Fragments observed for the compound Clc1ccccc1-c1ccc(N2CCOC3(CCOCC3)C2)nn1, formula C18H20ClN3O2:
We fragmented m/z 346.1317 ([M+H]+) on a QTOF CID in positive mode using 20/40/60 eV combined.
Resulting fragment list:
346.1322	100
191.0376	13
232.0632	11
156.0690	6
250.0744	6
155.0611	4
189.0223	4
Collision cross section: 183.6
